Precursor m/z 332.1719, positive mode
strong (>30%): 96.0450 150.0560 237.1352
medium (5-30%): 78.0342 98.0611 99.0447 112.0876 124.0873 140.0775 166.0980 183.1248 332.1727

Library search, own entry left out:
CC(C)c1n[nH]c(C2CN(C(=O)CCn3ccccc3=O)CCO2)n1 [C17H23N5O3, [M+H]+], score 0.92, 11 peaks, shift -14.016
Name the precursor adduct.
[M+H]+
Which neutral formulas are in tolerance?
C16H21N5O3 (+0.6 ppm), C13H25ClF3N3O (+2.4 ppm), C15H25NO7 (+4.6 ppm), C9H26N5O6P (+7.7 ppm), C13H25N5O3S (-9.6 ppm); 35 CHNOPSFCl formulas within 10 ppm
Formula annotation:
C16H21N5O3
Formula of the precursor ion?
C16H22N5O3+
Which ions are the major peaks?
237.1352 C11H17N4O2+, 183.1248 C8H15N4O+, 166.0980 C8H12N3O+, 150.0560 C8H8NO2+, 112.0876 C5H10N3+, 99.0447 C5H7O2+, 98.0611 C5H8NO+, 96.0450 C5H6NO+
In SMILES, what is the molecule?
CCc1n[nH]c(C2CN(C(=O)CCn3ccccc3=O)CCO2)n1
Instrument:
Bruker timsTOF Pro 2
Energy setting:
stepped 20/40/60 eV
Collision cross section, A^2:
170.6
